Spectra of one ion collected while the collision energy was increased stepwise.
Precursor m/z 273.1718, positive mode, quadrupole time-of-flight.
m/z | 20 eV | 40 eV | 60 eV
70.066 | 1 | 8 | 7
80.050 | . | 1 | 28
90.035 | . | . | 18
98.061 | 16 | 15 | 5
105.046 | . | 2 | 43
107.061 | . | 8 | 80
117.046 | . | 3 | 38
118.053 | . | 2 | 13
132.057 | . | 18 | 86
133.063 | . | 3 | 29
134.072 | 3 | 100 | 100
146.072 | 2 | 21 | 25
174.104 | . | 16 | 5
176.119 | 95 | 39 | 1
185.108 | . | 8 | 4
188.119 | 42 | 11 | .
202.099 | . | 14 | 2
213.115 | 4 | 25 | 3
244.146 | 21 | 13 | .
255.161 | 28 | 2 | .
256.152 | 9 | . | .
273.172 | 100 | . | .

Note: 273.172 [C15H21N4O+] is the top peak at low CE, replaced by 134.072 [C7H8N3+] once the energy is high.
ADDUCT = [M+H]+
FORMULA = C15H20N4O
NAME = N-[2-(propan-2-yl)-2H-indazol-5-yl]pyrrolidine-3-carboxamide
SMILES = CC(C)n1cc2cc(NC(=O)C3CCNC3)ccc2n1
